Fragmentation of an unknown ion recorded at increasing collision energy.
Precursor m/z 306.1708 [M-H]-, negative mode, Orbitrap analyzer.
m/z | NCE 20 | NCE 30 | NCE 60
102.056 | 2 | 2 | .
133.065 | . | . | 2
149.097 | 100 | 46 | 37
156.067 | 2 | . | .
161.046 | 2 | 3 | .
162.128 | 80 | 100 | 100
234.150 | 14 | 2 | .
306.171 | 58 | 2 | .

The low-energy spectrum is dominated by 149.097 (C10H13O-), the high-energy spectrum by 162.128 (C11H16N-).
Which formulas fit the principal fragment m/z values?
234.150 C14H20NO2-; 162.128 C11H16N-; 149.097 C10H13O-
Formula:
C17H25NO4
SMILES:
CC(Oc1cccc(C(C)(C)C)c1)C(=O)N(C)CCC(=O)O
